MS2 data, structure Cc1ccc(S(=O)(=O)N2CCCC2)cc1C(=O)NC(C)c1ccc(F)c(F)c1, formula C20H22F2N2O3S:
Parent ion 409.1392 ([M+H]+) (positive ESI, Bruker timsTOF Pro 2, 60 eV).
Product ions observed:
# Product m/z,Intensity
70.065,0.29
79.054,0.11
89.038,0.12
91.054,0.15
101.039,0.51
106.065,0.15
115.035,0.12
117.034,0.21
121.045,0.31
134.060,0.09
141.051,1.00
230.078,0.16
CCS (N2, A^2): 193.6
